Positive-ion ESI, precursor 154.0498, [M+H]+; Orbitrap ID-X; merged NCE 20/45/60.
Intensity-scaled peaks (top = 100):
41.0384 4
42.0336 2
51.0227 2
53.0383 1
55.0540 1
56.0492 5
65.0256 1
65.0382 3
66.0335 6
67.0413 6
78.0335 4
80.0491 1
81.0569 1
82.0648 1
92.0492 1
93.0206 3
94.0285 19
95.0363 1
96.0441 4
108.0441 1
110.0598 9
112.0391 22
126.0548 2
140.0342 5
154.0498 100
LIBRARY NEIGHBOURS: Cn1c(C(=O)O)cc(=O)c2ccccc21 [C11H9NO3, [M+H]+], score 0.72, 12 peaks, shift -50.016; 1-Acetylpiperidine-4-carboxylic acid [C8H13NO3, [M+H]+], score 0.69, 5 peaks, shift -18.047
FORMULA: C7H7NO3
FRAGMENTS: 112.0391 C5H6NO2+, 110.0598 C6H8NO+, 94.0285 C5H4NO+, 67.0413 C4H5N+, 66.0335 C4H4N+
RDBE: 5
GROUPS: carboxylic acid; pyridine
SMILES: Cn1c(C(=O)O)cccc1=O
